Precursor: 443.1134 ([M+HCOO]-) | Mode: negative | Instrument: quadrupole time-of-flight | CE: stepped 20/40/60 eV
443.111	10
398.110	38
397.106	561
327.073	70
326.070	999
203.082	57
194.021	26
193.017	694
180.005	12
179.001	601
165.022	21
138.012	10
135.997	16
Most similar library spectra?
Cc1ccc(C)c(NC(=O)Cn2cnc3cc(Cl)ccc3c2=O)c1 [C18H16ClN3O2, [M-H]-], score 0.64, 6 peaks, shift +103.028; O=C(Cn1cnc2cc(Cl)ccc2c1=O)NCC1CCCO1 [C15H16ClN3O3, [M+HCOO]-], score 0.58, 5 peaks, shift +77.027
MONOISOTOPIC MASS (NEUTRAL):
398.1146
Predicted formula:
C20H19ClN4O3
Annotated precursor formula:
C21H20ClN4O5-
Major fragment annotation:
397.106 C20H18ClN4O3-, 326.070 C17H13ClN3O2-, 203.082 C11H11N2O2-, 193.017 C9H6ClN2O-, 179.001 C8H4ClN2O-
Which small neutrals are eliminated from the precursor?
CH2O2 (formic acid from the adduct) to 397.106
In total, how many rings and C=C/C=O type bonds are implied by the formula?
13
Any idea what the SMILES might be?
NC(=O)CCN(Cc1ccccc1)C(=O)Cn1cnc2cc(Cl)ccc2c1=O
